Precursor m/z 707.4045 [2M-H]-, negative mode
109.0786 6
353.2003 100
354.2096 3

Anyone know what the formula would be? C20H26N4O2
Give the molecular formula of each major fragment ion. 353.2003 C20H25N4O2-, 109.0786 C6H9N2-
Functional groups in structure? amide; benzene ring; pyrrolidine; pyrazole
2D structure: CC(C)c1[nH]ncc1C(=O)NC1CCN(C(=O)CCc2ccccc2)C1
Instrument: Bruker timsTOF Pro 2
Energy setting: stepped 20/40/60 eV
Collision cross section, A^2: 275.2
